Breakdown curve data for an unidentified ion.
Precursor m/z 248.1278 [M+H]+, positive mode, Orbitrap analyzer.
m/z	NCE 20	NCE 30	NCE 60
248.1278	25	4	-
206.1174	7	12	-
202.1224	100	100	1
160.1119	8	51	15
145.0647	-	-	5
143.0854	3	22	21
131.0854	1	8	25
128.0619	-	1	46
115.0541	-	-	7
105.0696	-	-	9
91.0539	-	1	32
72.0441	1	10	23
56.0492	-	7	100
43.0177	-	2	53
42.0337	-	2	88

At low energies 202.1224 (C13H16NO+) dominates the spectrum; 56.0492 (C3H6N+) does so at high energies.
{"formula": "C14H17NO3", "smiles": "CC(=O)N1CCC(C(=O)O)(c2ccccc2)CC1"}
